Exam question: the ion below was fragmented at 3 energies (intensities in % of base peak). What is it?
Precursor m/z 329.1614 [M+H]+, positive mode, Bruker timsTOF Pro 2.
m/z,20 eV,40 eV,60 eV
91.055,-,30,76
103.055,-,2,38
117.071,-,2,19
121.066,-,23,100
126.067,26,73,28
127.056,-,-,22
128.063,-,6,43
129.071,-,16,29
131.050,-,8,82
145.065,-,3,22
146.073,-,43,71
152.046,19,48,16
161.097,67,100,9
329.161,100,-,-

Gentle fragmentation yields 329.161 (C17H21N4O3+) as the main ion, while stronger fragmentation makes 121.066 (C8H9O+) the main ion.
- What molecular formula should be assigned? C17H20N4O3
- Which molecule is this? 3-[cyclopropyl(4-methoxyphenyl)methyl]-1-(4-methoxypyrimidin-5-yl)urea
- Any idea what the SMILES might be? COc1ccc(C(NC(=O)Nc2cncnc2OC)C2CC2)cc1
